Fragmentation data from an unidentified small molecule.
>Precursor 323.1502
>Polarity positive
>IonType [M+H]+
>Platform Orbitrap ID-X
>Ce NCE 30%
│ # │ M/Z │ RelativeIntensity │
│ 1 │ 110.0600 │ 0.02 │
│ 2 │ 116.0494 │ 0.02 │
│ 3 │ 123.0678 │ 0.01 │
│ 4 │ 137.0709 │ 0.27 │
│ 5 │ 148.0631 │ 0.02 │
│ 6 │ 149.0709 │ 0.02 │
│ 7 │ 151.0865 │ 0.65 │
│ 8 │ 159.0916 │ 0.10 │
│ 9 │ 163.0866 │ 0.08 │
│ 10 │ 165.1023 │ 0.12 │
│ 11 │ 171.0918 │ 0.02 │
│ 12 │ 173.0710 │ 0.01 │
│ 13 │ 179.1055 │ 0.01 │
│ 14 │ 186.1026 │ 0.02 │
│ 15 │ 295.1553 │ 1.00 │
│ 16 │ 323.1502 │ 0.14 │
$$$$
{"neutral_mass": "322.1430", "formula": "C18H18N4O2", "smiles": "n1ccc(N2CCN(Cc3cccc(C#N)c3)CC2=O)cc1OC"}
